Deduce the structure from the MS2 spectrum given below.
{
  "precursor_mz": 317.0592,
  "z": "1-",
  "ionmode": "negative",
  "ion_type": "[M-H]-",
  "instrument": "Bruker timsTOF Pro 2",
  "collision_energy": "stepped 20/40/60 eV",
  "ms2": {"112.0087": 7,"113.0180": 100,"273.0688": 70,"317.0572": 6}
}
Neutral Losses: CO2 (carbon dioxide) to 273.0688
Formula: C15H14N2O4S
Rdbe: 10
Smiles: c1(C(=O)O)csc(CNC(=O)C2OCCc3ccccc32)n1
